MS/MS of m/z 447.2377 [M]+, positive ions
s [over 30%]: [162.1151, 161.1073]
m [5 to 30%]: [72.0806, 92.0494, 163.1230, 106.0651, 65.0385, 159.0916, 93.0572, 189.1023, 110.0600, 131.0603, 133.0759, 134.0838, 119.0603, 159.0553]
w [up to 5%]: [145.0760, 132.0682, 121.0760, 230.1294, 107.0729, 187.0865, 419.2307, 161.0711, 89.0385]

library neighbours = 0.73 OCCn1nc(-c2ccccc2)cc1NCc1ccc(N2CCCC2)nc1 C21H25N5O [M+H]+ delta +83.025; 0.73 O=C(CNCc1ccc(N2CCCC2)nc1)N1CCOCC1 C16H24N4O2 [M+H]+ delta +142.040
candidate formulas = C24H29N7O2 (-0.1 ppm), C16H33N9O4S (+1.4 ppm), C18H39F2N3O3S2 (-4.1 ppm), C18H34ClN7O4 (+4.8 ppm); 61 CHNOPSFCl formulas within 5 ppm
formula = C24H29N7O2
precursor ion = C24H29N7O2+
rdbe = 14
smiles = CCCC(NC(=O)Cc1ccc(-n2cnnn2)cc1)C(=O)Nc1cccc(N2CCCC2)c1
instrument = Orbitrap ID-X, MSn scans merged into one pseudo-MS2
collision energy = stepped or merged NCE 20/30/40/60
